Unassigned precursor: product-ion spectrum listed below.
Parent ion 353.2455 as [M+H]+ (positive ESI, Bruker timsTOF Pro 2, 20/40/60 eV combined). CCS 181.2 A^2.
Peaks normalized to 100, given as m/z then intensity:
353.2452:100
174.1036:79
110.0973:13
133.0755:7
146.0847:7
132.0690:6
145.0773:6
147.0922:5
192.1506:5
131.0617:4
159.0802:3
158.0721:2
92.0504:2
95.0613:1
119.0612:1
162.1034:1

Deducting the [M+H]+ adduct from the precursor gives 353.2455 - 1.0073 = 352.2382 Da.
25 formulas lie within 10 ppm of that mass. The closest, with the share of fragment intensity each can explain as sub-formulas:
C17H29FN6O -1.3 ppm, 94%
C20H28N6 +1.9 ppm, 95%
C17H32N6S -7.6 ppm, 94%
Tie-break: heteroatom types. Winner C20H28N6 (+1.9 ppm, RDBE 10); runner-up C17H32N6S needs more element kinds.
The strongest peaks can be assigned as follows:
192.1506 C11H18N3+, loss of C9H11N3
174.1036 C10H12N3+, loss of C10H17N3
147.0922 C9H11N2+, loss of C11H18N4
146.0847 C9H10N2+, loss of C11H19N4
145.0773 C9H9N2+, loss of C11H20N4
133.0755 C8H9N2+, loss of C12H20N4
132.0690 C8H8N2+, loss of C12H21N4
131.0617 C8H7N2+, loss of C12H22N4
110.0973 C7H12N+, loss of C13H17N5
Substructure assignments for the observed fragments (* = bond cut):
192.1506 *CC1CCCN(C)C1c1ccnn1C
174.1036 *CN(C)c1nc2ccccc2n1C
133.0755 *c1nc2ccccc2n1C
132.0690 *c1nc2ccccc2n1C
ID: CN(CC1CCCN(C)C1c1ccnn1C)c1nc2ccccc2n1C  FORMULA: C20H28N6
